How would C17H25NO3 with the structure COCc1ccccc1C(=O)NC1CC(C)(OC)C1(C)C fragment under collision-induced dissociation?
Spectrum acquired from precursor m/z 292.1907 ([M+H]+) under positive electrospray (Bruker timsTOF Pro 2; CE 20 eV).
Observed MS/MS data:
strong (>30%): 134.0602 149.0601 260.1649
medium (5-30%): 95.0857 127.1121 292.1914
weak (<5%): 228.1389
CCS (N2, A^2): 173.3
